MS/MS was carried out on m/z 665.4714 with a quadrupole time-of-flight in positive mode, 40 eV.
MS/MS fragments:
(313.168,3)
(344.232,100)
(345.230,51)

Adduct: [2M+Na]+
Neutral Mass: 321.2416
Formula: C18H31N3O2
Fragments: 344.232 C18H31N3NaO2+
